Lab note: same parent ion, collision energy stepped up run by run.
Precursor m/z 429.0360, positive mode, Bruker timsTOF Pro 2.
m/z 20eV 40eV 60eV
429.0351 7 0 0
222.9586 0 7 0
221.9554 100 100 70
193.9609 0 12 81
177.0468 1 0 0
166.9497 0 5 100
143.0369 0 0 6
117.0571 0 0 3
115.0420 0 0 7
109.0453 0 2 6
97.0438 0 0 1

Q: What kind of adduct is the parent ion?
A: [M+H]+
Q: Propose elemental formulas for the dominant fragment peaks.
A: 221.9554 C9H5BrNO+
Q: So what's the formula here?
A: C19H14BrFN4O2
Q: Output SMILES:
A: C(NC(=O)c1cc2cc(Br)ccc2[nH]1)c1nc(Cc2ccccc2F)no1
